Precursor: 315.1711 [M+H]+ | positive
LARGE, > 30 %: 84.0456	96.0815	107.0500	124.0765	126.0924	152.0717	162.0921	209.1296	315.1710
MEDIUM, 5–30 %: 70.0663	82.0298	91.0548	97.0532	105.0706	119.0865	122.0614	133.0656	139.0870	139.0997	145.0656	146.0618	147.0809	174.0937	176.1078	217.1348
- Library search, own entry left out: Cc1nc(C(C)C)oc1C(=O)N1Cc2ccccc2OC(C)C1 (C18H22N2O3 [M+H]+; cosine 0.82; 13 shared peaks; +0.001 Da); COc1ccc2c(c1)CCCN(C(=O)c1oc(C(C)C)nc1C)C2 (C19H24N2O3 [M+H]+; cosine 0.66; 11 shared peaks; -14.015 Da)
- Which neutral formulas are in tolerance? C12H28Cl2N4O (-0.6 ppm), C18H22N2O3 (+2.5 ppm), C10H26N4O5S (+4.6 ppm), C10H27ClN6OS (-5.5 ppm), C13H22F4N2O2 (+6.6 ppm); 35 CHNOPSFCl formulas within 10 ppm
- Molecular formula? C18H22N2O3
- Which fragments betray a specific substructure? 91.0548 = benzyl/tropylium
- Putative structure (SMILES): o1c(CCC)nc(C)c1C(=O)N1Cc2ccccc2OCC1C
- MS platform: Bruker timsTOF Pro 2
- Collision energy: 40 eV
- Collision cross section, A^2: 174.4
